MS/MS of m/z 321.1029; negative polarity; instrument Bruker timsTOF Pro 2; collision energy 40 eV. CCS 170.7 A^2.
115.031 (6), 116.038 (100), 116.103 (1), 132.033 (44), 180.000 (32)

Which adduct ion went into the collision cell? [M-H]-. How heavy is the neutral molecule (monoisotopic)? 322.1100. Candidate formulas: C14H18N4O3S (+0.7 ppm), C10H22F3N2O2PS (+3.1 ppm), C11H17ClF2N6O (-5.8 ppm), C13H20ClF5O (-6.5 ppm), C10H20ClN6O2P (+8.7 ppm); 59 CHNOPSFCl formulas within 10 ppm. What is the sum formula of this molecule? C14H18N4O3S. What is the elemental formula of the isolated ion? C14H17N4O3S-. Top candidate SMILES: O=S(=O)(c1c[nH]c2ncccc12)N1CCN(C)C(=O)C1(C)C.
